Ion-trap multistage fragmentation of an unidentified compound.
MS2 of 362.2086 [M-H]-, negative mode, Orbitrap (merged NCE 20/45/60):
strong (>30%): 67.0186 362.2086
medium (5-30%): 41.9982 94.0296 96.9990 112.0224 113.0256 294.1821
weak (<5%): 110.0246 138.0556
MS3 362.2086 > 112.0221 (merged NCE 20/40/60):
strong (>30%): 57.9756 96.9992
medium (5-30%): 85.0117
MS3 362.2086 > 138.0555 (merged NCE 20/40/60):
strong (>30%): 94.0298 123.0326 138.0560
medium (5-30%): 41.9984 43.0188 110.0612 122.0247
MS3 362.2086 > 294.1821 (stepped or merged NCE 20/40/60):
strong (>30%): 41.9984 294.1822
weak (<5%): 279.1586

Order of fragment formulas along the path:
C19H28N3O4- -(C12H20N2O2)-> C7H8NO2-
C19H28N3O4- -(C4H4O)-> C15H24N3O3-
Formula	C19H29N3O4
Smiles	CC(NC(=O)c1ccoc1)C(=O)NCC1(N2CCOCC2)CCCCC1
